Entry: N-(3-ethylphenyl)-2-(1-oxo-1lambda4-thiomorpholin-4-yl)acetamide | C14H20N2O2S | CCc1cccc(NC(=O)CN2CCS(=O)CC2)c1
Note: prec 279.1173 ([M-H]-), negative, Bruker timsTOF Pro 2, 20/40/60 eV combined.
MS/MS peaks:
dominant: [227.119	120.082 [C8H10N-]	177.102 [C10H13N2O-]]
intermediate: [279.115 [C14H19N2O2S-]	203.118 [C12H15N2O-]	114.037 [C5H8NS-]	201.103 [C12H13N2O-]	261.106 [C14H17N2OS-]]
Collision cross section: 171.8
